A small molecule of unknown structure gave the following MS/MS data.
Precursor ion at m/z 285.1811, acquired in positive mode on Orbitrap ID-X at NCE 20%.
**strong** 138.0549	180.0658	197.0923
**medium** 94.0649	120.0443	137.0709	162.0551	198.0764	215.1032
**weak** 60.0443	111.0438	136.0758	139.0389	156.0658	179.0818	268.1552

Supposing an [M+H]+ ion, M works out to 285.1811 - 1.0073 = 284.1738 Da.
Got 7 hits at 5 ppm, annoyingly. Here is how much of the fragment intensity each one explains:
C14H24N2O4 +0.8 ppm, 75%
C12H26F2N2OS +1.5 ppm, 47%
C9H25ClN6O2 +3.8 ppm, 32%
C15H20N6 -3.9 ppm, 10%
C8H25N6O3P +4.4 ppm, 35%
The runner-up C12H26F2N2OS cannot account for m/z 138.0549, which C14H24N2O4 explains as C7H8NO2+.
Top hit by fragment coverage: C14H24N2O4 [+0.8 ppm, RDBE 4]
The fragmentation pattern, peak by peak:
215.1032 C9H15N2O4+, loss of C5H10
198.0764 C9H12NO4+, loss of C5H13N
197.0923 C9H13N2O3+, loss of C5H12O
180.0658 C9H10NO3+, loss of C5H15NO
162.0551 C9H8NO2+, loss of C5H17NO2
138.0549 C7H8NO2+, loss of C7H17NO2
137.0709 C7H9N2O+, loss of C7H16O3
120.0443 C7H6NO+, loss of C7H19NO3
94.0649 C6H8N+, loss of C8H17NO4
Product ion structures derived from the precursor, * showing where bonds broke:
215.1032 *OC1C=C(C(=O)O)CC(N)C1NC(C)=O
198.0764 *OC1C=C(C(=O)O)CC(*)C1NC(C)=O
197.0923 *C1C=C(C(=O)O)CC(N)C1NC(C)=O
180.0658 *C1C=C(C(=O)O)CC(*)C1NC(C)=O
Class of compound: Carboxylic acids and derivatives / Amino acids, peptides, and analogues
Pretty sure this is Oseltamivir acid, C14H24N2O4, SMILES CCC(CC)OC1C=C(C(=O)O)CC(N)C1NC(C)=O.
